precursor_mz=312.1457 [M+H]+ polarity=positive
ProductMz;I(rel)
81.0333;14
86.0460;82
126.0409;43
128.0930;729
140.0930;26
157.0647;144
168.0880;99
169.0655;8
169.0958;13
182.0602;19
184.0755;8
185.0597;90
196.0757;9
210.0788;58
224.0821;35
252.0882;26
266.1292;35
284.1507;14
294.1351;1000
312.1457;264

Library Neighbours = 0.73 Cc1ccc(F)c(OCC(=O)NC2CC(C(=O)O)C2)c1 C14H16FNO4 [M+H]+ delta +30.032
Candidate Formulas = C16H17N5O2 (+0.6 ppm), C11H18ClN9 (+3.4 ppm), C14H22N3O3P (-4.7 ppm); 14 CHNOPSFCl formulas within 5 ppm
Formula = C16H17N5O2
Smiles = CCCn1nnc(NC(=O)COc2ccc3ccccc3c2)n1
Name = 2-(2-naphthyloxy)-N-(2-propyl-2H-tetraazol-5-yl)acetamide
Instrument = Orbitrap ID-X
Collision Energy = NCE 15
